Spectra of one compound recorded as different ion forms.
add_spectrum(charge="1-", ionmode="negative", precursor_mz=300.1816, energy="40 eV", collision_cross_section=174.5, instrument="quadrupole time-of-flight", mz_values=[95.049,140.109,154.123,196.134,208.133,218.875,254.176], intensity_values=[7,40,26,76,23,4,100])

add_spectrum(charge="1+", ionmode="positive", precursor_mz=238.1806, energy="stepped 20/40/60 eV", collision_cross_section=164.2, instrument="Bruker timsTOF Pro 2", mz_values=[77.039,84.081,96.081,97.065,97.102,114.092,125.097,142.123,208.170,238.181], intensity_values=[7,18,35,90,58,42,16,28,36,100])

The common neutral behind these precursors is 255.1834 from 300.1816 as [M+HCOO]-; 255.1839 from 238.1806 as [M+H-H2O]+.
{"formula": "C14H25NO3", "fragments": "from the [M+H-H2O]+ precursor, 208.170 C13H22NO+; 114.092 C6H12NO+; 97.102 C7H13+; 97.065 C6H9O+; 96.081 C6H10N+", "smiles": "O=C(CC1CCCCC1)NCC1(O)CCOCC1"}
